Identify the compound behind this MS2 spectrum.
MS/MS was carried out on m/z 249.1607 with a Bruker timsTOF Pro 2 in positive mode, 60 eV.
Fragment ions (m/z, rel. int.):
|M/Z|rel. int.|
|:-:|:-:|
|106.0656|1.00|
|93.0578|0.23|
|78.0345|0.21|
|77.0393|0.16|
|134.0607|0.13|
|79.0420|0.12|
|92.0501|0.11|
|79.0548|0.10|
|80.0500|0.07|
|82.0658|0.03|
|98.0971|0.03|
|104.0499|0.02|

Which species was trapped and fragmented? [M+H]+. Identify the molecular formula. C14H20N2O2. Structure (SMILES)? CC1(C)C(O)CCN1C(=O)CCc1cccnc1.
